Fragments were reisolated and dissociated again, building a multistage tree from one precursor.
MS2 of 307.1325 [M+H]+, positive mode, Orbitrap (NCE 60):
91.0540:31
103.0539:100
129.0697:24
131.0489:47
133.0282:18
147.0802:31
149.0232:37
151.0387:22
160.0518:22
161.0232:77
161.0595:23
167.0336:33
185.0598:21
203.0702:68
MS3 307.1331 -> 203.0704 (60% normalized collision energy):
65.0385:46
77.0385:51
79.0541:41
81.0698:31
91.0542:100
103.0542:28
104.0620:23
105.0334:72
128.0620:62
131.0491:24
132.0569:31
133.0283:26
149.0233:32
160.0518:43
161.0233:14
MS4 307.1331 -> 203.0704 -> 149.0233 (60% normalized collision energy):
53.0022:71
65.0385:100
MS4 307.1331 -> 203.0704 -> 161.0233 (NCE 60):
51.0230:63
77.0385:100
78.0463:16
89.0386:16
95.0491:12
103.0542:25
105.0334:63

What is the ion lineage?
C20H19O3+ -(C8H8)-> C12H11O3+ -(C4H6)-> C8H5O3+
C20H19O3+ -(C8H8)-> C12H11O3+ -(C3H6)-> C9H5O3+
Formula: C20H18O3
Class: Linear 1,3-diarylpropanoids / Chalcones and dihydrochalcones
Np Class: Shikimates and Phenylpropanoids; Flavonoids
Smiles: CC1(C)C=Cc2c(ccc(C(=O)C=Cc3ccccc3)c2O)O1
Name: lonchocarpin
Main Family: Fabaceae
